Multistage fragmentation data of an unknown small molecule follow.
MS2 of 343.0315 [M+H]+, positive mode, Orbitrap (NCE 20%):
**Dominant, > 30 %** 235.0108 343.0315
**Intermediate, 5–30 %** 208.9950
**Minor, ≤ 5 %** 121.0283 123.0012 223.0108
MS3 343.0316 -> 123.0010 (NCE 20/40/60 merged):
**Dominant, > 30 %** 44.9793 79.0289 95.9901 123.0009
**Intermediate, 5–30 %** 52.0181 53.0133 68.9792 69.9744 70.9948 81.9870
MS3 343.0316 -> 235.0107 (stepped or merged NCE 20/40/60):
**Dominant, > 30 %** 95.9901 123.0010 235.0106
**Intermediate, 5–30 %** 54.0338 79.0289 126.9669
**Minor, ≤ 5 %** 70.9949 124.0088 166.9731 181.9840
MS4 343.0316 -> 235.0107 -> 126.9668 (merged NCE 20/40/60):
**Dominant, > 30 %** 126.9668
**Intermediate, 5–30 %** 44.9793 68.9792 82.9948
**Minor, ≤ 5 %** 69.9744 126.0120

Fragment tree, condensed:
C15H11N4O2S2+ -(C6H4O2)-> C9H7N4S2+
1. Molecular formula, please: C15H10N4O2S2
2. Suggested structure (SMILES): c1csc(-c2nn3c(C4COc5ccccc5O4)nnc3s2)c1
